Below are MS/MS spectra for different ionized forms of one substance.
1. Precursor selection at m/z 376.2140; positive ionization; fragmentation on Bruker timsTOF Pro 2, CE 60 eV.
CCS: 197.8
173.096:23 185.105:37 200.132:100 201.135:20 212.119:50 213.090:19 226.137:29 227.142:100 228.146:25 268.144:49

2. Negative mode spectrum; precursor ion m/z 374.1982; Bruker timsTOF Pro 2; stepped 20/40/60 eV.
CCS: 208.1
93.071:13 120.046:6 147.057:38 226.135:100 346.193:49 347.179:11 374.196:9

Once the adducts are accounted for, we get 375.2067 from 376.2140 as [M+H]+, 375.2055 from 374.1982 as [M-H]-.
Formula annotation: C22H25N5O. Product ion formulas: from the [M+H]+ precursor, 268.144 C16H18N3O+; 213.090 C12H11N3O+; 212.119 C13H14N3+; 200.132 C13H16N2+. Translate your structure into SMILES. C#CCCC1(CCC(=O)Nc2cccc(-c3cn4c(n3)C(C)CCC4)c2)N=N1.
